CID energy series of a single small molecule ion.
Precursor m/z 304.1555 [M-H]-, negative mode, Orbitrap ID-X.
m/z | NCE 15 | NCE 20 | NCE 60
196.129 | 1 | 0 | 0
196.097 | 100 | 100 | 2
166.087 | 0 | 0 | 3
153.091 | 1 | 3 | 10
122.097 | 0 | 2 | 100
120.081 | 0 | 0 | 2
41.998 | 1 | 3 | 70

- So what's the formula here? C17H23NO4
- Annotation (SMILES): O=C(NC(CC1CCCCC1)C(=O)O)OCc1ccccc1
